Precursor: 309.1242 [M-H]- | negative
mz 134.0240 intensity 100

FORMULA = C18H18N2O3
PRECURSOR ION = C18H17N2O3-
SMILES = Cc1cc(C)cc(NC(=O)CCn2c(=O)oc3ccccc32)c1
INSTRUMENT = Orbitrap ID-X
COLLISION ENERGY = NCE 60
